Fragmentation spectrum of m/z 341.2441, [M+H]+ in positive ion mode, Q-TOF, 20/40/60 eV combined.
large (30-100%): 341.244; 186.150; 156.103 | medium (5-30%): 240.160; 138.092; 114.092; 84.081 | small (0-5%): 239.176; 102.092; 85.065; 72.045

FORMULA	C18H32N2O4
SMILES	CC(C)(C)C(=O)NCCC(=O)N1CCC(OCC2CCCO2)CC1
